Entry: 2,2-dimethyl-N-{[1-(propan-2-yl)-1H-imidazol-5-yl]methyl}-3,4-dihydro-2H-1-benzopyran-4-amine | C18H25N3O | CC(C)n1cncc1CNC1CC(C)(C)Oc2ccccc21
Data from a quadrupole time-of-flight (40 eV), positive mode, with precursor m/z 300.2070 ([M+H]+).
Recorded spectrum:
1) mass_to_charge: 69.045, h: 18.3
2) mass_to_charge: 81.045, h: 12.2
3) mass_to_charge: 91.055, h: 19.7
4) mass_to_charge: 105.070, h: 5.7
5) mass_to_charge: 107.050, h: 14.4
6) mass_to_charge: 111.092, h: 15.7
7) mass_to_charge: 119.050, h: 38.3
8) mass_to_charge: 122.061, h: 5.3
9) mass_to_charge: 132.057, h: 3.6
10) mass_to_charge: 133.065, h: 13.8
11) mass_to_charge: 133.102, h: 7.2
12) mass_to_charge: 143.086, h: 3.1
13) mass_to_charge: 146.073, h: 11.0
14) mass_to_charge: 161.096, h: 100.0
